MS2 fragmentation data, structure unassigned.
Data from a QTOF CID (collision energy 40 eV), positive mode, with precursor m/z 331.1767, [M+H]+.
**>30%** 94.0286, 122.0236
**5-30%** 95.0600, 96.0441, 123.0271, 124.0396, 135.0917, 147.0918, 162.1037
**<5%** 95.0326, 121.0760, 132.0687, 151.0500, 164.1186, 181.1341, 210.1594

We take [M+H]+, so the intact neutral weighs 331.1767 - 1.0073 = 330.1694 Da.
40 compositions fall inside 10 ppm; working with C17H22N4O3 (+0.7 ppm; RDBE 9).
Can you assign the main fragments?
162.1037 C9H12N3+, loss of C8H11NO3
147.0918 C9H11N2+, loss of C8H12N2O3
135.0917 C8H11N2+, loss of C9H12N2O3
124.0396 C6H6NO2+, loss of C11H17N3O
122.0236 C6H4NO2+, loss of C11H19N3O
95.0600 C5H7N2+, loss of C12H16N2O3
94.0286 C5H4NO+, loss of C12H19N3O2
Fragments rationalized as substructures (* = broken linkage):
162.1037 *CC1CN(*)CC1c1cnn(C)c1
124.0396 *C(=O)c1cncc(O)c1
122.0236 *C(=O)c1cncc(O)c1
95.0600 *C(*)c1cnn(C)c1
Name: 5-[(3S,4R)-3-(ethoxymethyl)-4-(1-methyl-1H-pyrazol-4-yl)pyrrolidine-1-carbonyl]pyridin-3-ol; Formula: C17H22N4O3; SMILES: c1(C2CN(C(=O)c3cncc(O)c3)CC2COCC)cnn(C)c1
